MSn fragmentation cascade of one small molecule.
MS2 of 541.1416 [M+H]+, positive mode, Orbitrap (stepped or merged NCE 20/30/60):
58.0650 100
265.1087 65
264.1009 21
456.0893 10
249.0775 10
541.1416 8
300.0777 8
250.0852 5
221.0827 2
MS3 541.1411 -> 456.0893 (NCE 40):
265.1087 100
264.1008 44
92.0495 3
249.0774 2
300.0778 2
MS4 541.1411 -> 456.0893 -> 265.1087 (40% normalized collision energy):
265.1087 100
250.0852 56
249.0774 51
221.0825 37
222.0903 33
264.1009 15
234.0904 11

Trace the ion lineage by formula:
C25H26ClN6O4S+ -(C4H7NO)-> C21H19ClN5O3S+ -(C6H6ClNO2S)-> C15H13N4O+
{"formula": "C25H25ClN6O4S", "name": "Pilaralisib", "smiles": "COc1ccc(Cl)c(Nc2nc3ccccc3nc2NS(=O)(=O)c2cccc(NC(=O)C(C)(C)N)c2)c1"}
